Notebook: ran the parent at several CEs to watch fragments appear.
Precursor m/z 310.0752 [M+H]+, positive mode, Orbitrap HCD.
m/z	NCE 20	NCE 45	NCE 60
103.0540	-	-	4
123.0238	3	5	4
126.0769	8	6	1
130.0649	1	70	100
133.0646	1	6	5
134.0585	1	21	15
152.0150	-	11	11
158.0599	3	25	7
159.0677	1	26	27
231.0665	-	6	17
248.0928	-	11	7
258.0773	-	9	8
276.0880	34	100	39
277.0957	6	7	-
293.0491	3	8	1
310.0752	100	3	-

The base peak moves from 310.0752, C15H12N5OS+, at the lowest energy to 130.0649, C9H8N+, at the highest.
Fragments	159.0677 C10H9NO+, 158.0599 C10H8NO+, 152.0150 C5H4N4S+, 130.0649 C9H8N+
Formula	C15H11N5OS
Smiles	Oc1cc(CSc2ncnc3nc[nH]c23)c2ccccc2n1
